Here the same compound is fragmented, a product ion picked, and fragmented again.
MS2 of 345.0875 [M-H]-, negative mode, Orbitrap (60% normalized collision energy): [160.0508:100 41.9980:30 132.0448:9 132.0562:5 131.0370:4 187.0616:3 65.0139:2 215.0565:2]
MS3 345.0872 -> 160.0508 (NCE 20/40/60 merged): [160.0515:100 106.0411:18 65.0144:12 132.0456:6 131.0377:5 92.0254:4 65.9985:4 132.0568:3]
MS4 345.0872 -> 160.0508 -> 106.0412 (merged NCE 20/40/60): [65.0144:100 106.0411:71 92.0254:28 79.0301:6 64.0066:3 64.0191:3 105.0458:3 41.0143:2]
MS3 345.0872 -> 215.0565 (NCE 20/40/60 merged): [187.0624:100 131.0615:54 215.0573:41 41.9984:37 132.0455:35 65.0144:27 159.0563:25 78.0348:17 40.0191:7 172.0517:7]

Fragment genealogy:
C15H14ClN6O2- -(C7H8ClN3O)-> C8H6N3O- -(C3H2O)-> C5H4N3-
C15H14ClN6O2- -(C5H7ClN2)-> C10H7N4O2-
Q: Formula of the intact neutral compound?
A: C15H15ClN6O2
Q: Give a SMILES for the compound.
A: CCn1cc(Cl)c(C(=O)N2CCc3nc4cc[nH]n4c(=O)c3C2)n1
